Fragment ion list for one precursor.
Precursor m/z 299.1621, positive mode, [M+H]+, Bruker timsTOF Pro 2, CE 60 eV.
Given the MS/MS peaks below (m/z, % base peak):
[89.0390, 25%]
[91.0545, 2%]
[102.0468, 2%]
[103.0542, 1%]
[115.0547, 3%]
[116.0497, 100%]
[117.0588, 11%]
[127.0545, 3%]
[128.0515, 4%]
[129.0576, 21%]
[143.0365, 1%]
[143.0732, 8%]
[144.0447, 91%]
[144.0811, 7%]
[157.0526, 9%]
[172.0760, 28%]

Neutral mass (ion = [M+H]+): 299.1621 - 1.0073 = 298.1548 Da.
My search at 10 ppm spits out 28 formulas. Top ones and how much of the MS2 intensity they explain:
C7H20ClFN10 +1.1 ppm, 75%
C12H19FN6O2 -1.8 ppm, 60%
C15H18N6O +2.1 ppm, 95%
C13H23N4O2P -3.5 ppm, 54%
The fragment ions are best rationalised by C15H18N6O (delta +2.1 ppm, RDBE 10).
Observed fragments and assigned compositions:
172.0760 C11H10NO+, loss of C4H9N5
144.0811 C10H10N+, loss of C5H9N5O
144.0447 C9H6NO+, loss of C6H13N5
143.0732 C10H9N+, loss of C5H10N5O
129.0576 C9H7N+, loss of C6H12N5O
128.0515 C9H6N+, loss of C6H13N5O
117.0588 C8H7N+, loss of C7H12N5O
116.0497 C8H6N+, loss of C7H13N5O
115.0547 C9H7+, loss of C6H12N6O
On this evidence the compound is N-[3-(dimethylamino)-1H-1,2,4-triazol-5-yl]-1-ethyl-1H-indole-3-carboxamide (C15H18N6O), SMILES CCn1cc(C(=O)Nc2nc(N(C)C)n[nH]2)c2ccccc21.
